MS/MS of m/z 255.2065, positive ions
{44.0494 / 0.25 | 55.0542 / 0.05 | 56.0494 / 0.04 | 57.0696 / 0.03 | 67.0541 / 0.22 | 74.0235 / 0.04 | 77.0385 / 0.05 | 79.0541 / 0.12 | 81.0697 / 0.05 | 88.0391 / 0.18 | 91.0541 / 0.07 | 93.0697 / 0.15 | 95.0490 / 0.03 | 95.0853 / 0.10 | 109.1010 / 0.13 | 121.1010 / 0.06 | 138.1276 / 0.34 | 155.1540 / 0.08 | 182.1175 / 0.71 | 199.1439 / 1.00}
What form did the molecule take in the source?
[M+H]+
Enter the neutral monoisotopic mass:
254.1994
Which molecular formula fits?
C14H26N2O2
What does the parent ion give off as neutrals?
C4H8 (butene) to 199.1439
Top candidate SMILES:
CC(C)(C)OC(=O)N1CCC2(CCC(N)C2)CC1
Instrument:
Orbitrap ID-X, MSn scans merged into one pseudo-MS2
CE:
merged NCE 15/20/40/60
